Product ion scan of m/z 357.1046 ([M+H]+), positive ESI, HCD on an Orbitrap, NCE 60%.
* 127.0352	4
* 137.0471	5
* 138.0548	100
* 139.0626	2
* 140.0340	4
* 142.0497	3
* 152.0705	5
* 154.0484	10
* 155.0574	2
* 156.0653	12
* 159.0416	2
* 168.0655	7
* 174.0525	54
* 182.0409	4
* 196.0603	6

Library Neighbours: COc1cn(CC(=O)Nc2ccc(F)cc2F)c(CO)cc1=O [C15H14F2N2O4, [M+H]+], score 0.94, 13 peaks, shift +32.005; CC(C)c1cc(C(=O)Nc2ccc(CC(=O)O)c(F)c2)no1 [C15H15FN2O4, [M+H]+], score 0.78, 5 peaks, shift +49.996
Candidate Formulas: C10H16F3N6O3P (-0.1 ppm), C14H26ClO4PS (-1.3 ppm), C16H15F3N2O4 (-3.0 ppm); 55 CHNOPSFCl formulas within 5 ppm
Formula: C16H15F3N2O4
Fragments: 196.0603 C9H10NO4+, 174.0525 C8H7F3N+, 168.0655 C8H10NO3+, 156.0653 C7H10NO3+, 152.0705 C8H10NO2+, 140.0340 C6H6NO3+, 138.0548 C7H8NO2+, 137.0471 C7H7NO2+
Smiles: COc1cn(CC(=O)Nc2cccc(C(F)(F)F)c2)c(CO)cc1=O
